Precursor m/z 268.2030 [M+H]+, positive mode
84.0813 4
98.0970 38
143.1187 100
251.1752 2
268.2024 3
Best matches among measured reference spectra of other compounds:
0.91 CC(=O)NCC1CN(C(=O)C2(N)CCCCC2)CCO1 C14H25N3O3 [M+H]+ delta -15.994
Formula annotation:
C14H25N3O2
Which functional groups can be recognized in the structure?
amide; primary amine; piperidine
Proposed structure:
CC(=O)NC1CCCN(C(=O)C2(N)CCCCC2)C1
MS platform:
Bruker timsTOF Pro 2
Which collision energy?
20 eV
